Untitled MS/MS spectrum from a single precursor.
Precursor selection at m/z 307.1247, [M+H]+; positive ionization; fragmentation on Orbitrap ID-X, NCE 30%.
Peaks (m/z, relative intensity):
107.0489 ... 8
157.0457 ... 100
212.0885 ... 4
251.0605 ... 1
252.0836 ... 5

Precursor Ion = C16H17F2N2O2+
Fragments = 212.0885 C11H12F2NO+, 157.0457 C8H7F2O+, 107.0489 C7H7O+
Diagnostic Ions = 107.0489 = hydroxybenzyl
Formula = C16H16F2N2O2
Rdbe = 9
Smiles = FC(F)Oc1ccc(CN2CC(Oc3ccncc3)C2)cc1
